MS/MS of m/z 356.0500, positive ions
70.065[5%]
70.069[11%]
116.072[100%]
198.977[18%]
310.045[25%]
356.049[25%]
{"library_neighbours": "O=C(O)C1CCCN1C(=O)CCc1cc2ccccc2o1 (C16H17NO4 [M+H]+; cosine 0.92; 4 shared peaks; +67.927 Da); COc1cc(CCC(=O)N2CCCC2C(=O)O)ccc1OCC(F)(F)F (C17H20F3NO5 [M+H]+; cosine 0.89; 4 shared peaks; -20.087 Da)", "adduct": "[M+H]+", "neutral_mass": "355.0419", "formula": "C15H18BrNO4", "neutral_losses": "CH2O2 (formic acid (or H2O + CO)) to 310.045", "diagnostic_ions": "70.065 = pyrrolinium (proline/pyrrolidine immonium)", "smiles": "COc1ccc(CCC(=O)N2CCCC2C(=O)O)cc1Br", "instrument": "Bruker timsTOF Pro 2", "collision_energy": "20 eV", "ccs": "168.5"}
